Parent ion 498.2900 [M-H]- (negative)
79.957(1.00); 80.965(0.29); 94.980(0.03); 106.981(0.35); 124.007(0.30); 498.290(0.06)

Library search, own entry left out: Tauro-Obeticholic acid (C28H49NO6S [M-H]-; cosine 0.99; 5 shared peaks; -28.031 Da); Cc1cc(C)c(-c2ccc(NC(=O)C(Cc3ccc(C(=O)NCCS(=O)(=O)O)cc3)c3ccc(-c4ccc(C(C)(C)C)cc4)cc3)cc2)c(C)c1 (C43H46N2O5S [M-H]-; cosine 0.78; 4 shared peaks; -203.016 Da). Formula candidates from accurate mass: C26H45NO6S (+1.0 ppm), C26H46Cl2F3N (+2.7 ppm), C22H44F3N5S2 (-3.5 ppm); 53 CHNOPSFCl formulas within 5 ppm. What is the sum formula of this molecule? C26H45NO6S. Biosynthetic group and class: Terpenoids; Steroids; Cholane steroids. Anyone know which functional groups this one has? amide; alcohol; sulfonic acid; steroid-type tetracycle. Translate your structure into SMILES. OS(=O)(=O)CCNC(=O)CCC(C)C1CCC2C3C(O)CC4CC(O)CCC4(C)C3CCC12C. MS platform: Orbitrap ID-X. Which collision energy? NCE 75%.
